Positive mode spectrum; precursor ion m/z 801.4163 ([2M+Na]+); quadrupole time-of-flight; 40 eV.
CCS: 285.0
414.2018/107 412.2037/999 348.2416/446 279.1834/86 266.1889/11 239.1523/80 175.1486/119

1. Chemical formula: C21H31N3O2S
2. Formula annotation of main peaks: 175.1486 C13H19+
3. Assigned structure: Cc1cc(C(C)(C)C)cc(C)c1CS(=O)(=O)c1nnc(C(C)C)n1C1CC1
